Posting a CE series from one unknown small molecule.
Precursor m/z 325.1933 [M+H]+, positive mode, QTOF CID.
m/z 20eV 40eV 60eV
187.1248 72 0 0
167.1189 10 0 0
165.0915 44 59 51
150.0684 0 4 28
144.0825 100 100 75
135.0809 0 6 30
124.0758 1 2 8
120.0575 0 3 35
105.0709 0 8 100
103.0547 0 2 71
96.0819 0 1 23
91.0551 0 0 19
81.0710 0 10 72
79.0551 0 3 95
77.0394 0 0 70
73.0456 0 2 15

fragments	187.1248 C9H16FN2O+; 165.0915 C10H13O2+; 144.0825 C7H11FNO+; 135.0809 C9H11O+; 120.0575 C8H8O+; 103.0547 C8H7+; 96.0819 C6H10N+; 81.0710 C6H9+
formula	C17H25FN2O3
smiles	COc1ccc(C(C)NC(=O)N2CCCC(C)(F)C2)c(OC)c1
